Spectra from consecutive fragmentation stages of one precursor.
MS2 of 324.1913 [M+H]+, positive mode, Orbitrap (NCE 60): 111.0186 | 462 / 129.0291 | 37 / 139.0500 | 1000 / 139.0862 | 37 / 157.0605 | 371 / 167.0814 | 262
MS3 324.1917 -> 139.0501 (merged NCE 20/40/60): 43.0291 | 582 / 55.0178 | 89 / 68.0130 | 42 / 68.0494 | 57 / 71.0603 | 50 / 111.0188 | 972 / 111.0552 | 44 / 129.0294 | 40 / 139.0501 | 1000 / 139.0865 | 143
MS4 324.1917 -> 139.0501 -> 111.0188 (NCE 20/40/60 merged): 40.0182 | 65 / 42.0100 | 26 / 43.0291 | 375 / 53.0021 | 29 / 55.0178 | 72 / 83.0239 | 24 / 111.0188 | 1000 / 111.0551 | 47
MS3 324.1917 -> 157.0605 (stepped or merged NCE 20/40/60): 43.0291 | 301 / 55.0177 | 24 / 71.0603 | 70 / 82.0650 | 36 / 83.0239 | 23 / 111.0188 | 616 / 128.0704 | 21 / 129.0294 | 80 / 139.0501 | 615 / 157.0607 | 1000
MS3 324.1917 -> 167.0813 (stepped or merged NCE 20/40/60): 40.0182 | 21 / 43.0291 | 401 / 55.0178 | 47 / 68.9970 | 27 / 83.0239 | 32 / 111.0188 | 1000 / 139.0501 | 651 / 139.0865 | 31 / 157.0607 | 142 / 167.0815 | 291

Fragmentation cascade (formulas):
C16H26N3O4+ -(C10H19NO2)-> C6H7N2O2+ -(C2H4)-> C4H3N2O2+
C16H26N3O4+ -(C8H15NO2)-> C8H11N2O2+
{"formula": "C16H25N3O4", "smiles": "CCOC(=O)C1CCN(C(=O)c2cn(CC)nc2OCC)CC1"}
